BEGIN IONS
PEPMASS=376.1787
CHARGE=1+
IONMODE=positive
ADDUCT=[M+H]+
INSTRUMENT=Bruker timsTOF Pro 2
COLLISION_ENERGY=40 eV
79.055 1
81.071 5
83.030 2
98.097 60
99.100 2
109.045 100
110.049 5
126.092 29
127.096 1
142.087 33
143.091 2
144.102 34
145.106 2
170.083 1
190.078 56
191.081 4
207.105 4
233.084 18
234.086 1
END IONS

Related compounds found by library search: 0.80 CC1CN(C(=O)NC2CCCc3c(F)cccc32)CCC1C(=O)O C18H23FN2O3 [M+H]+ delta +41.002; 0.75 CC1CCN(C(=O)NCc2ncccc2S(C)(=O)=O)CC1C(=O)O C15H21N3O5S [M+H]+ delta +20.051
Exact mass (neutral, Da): 375.1707
Possible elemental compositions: C18H22FN5O3 (+2.0 ppm), C10H27ClFN9OS (-4.7 ppm), C17H26FNO7 (+5.6 ppm); 70 CHNOPSFCl formulas within 10 ppm
Suggest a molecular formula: C18H22FN5O3
Which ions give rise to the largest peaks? 190.078 C10H9FN3+, 109.045 C7H6F+, 98.097 C6H12N+
Identify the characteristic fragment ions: 109.045 = fluorobenzyl
Detected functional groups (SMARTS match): carboxylic acid, urea, benzene ring, piperidine, aryl fluoride
Structural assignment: CC1CC(C(=O)O)CN(C(=O)NCc2ncn(Cc3cccc(F)c3)n2)C1
What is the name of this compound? 1-[({1-[(3-fluorophenyl)methyl]-1H-1,2,4-triazol-3-yl}methyl)carbamoyl]-5-methylpiperidine-3-carboxylic acid
